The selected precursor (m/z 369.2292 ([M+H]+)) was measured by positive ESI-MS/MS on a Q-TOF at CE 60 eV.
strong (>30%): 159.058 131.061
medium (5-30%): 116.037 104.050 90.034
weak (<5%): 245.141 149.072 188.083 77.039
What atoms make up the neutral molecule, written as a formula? C21H28N4O2
Proposed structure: Cn1cnc2cc(C(=O)N3CCN(C(=O)CC4CCCCC4)CC3)ccc21
